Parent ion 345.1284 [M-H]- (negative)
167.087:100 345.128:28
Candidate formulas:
C18H22N2O3S (+1.6 ppm), C20H23ClO3 (+6.1 ppm), C15H23F5OS (-9.5 ppm), C23H22OS (-10.0 ppm); 79 CHNOPSFCl formulas within 10 ppm
Formula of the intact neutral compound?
C18H22N2O3S
Which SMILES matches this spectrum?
O=S(=O)(NCC(c1ccccc1)c1ccccc1)N1CCOCC1
MS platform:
Bruker timsTOF Pro 2
Which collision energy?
20 eV
CCS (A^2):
184.2
